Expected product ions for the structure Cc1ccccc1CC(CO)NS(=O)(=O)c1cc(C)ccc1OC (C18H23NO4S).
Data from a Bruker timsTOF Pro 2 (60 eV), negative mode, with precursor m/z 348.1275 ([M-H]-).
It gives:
strong (>30%): 107.0498 121.0525 122.0367
medium (5-30%): 77.9649 78.9736 79.9805 91.0553 105.0707 106.0663 119.0486 155.0150 168.0107 171.0107 200.0386
weak (<5%): 106.0431 119.9754
CCS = 180.6
